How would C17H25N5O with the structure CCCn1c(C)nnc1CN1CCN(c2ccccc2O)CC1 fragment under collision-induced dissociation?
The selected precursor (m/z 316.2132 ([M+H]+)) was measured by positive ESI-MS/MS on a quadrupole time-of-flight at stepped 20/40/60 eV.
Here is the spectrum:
strong (>30%): 191.1191
medium (5-30%): 316.2133 148.0764 176.0952 120.0450
weak (<5%): 70.0654
CCS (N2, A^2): 175.8
